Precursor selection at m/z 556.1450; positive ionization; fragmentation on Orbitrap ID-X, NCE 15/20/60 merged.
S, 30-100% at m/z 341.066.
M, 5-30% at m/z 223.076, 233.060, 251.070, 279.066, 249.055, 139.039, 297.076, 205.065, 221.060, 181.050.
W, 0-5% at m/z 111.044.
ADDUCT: [M+NH4]+
CANDIDATE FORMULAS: C27H22O12 (+0.1 ppm), C30H15FN8S (-2.4 ppm), C13H29Cl2FN4O13 (+3.6 ppm), C15H26Cl2F2N8O5S (+3.7 ppm); 361 CHNOPSFCl formulas within 5 ppm
FORMULA: C27H22O12
CLASS: Phenylpropanoids and polyketides / 2-arylbenzofuran flavonoids
GROUPS: carboxylic acid; ester; phenol; benzene ring
SMILES: c1(O)ccc(C2Oc3c(O)ccc(C=CC(=O)OC(Cc4ccc(O)c(O)c4)C(=O)O)c3C2C(=O)O)cc1O
NAME: Lithospermic acid
REPORTED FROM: Salvia miltiorrhiza, Lithospermum erythrorhizon, Salvia chinensis, among others
